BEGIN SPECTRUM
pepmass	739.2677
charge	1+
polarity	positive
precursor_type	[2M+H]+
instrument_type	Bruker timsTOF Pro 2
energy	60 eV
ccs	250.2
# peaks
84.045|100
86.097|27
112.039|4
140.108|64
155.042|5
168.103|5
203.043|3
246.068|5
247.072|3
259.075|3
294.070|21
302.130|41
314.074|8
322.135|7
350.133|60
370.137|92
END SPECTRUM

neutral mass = 369.1300
fragments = 370.137 C17H19F3N3O3+; 302.130 C16H17FN3O2+; 140.108 C8H14NO+; 86.097 C5H12N+; 84.045 C4H6NO+
formula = C17H18F3N3O3
rdbe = 9
smiles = C(C)(C)CN1CC(c2nc(-c3cc(OC(F)F)ccc3F)no2)CC1=O
